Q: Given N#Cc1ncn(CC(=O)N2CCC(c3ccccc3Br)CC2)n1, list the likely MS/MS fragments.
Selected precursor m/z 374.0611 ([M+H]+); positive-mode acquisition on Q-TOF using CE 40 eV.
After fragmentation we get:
strong (>30%): 70.066 116.063 130.080 238.023 252.039
medium (5-30%): 129.070
CCS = 190.2
